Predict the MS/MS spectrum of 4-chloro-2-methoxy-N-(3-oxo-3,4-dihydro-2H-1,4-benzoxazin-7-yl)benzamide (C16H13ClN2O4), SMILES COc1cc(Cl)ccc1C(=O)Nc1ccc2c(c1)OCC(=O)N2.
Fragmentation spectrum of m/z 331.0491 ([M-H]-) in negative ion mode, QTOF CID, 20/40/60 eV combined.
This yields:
strong (>30%): 189.031 331.049
medium (5-30%): 159.020 161.035
weak (<5%): 146.024 289.039
